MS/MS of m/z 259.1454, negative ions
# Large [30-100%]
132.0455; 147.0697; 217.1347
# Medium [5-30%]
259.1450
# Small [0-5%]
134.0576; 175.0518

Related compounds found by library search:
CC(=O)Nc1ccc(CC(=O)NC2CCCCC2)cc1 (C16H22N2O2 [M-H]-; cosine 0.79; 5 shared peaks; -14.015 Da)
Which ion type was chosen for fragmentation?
[M-H]-
What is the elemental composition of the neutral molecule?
C15H20N2O2
Canonical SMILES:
CC(=O)Nc1ccc(CC(=O)NC2CCCC2)cc1
Which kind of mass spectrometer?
Bruker timsTOF Pro 2
Collision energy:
40 eV
CCS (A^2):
169.2
